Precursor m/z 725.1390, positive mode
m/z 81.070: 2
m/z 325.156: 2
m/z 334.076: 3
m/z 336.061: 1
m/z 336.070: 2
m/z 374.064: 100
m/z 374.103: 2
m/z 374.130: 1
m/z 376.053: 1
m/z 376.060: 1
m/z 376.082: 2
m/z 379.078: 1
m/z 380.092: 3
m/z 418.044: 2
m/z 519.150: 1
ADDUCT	[2M+Na]+
FORMULA	C14H16F3NO4S
PRECURSOR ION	C28H32F6N2NaO8S2+
RDBE	6
GROUPS	carboxylic acid, sulfonamide, benzene ring, pyrrolidine, trifluoromethyl
SMILES	O=C(O)CCC1CCCN1S(=O)(=O)c1cccc(C(F)(F)F)c1
NAME	3-{1-[3-(trifluoromethyl)benzenesulfonyl]pyrrolidin-2-yl}propanoic acid
INSTRUMENT	Bruker timsTOF Pro 2
COLLISION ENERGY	60 eV
CCS	247.6
